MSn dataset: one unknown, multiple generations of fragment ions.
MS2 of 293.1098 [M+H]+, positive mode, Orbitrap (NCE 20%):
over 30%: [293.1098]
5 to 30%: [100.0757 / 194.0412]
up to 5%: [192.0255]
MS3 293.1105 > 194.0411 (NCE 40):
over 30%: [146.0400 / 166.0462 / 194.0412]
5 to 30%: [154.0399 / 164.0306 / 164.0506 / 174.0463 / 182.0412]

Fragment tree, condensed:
C15H15F2N2O2+ -(C5H9NO)-> C10H6F2NO+
- Predicted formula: C15H14F2N2O2
- 2D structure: O=C(c1cnc2c(F)ccc(F)c2c1)N1CCCC(O)C1
